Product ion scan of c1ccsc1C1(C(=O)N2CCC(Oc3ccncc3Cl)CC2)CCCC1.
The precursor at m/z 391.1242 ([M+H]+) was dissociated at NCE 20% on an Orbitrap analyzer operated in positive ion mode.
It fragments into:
#1 84.0806,2 = C5H10N+
#2 130.0052,44 = C5H5ClNO+
#3 151.0575,36 = C9H11S+
#4 163.0576,2 = C10H11S+
#5 192.0841,4 = C11H14NS+
#6 220.0791,31 = C12H14NOS+
#7 262.1259,100 = C15H20NOS+
